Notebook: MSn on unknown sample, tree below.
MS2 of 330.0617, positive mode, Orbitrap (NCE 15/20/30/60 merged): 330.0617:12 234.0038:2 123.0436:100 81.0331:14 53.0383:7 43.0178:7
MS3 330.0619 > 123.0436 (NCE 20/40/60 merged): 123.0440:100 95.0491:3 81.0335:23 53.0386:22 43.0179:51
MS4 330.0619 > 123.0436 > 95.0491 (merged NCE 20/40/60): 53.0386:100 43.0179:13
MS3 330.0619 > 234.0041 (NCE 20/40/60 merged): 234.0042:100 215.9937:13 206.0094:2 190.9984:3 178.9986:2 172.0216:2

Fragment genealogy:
C17H16NO2S2+ -(C10H9NS2)-> C7H7O2+ -(CO)-> C6H7O+
C17H16NO2S2+ -(C6H8O)-> C11H8NOS2+
adduct	[M+H-H2O]+
formula	C17H17NO3S2
smiles	Cc1cc(C(=O)NCC(O)c2ccc(-c3cccs3)s2)c(C)o1
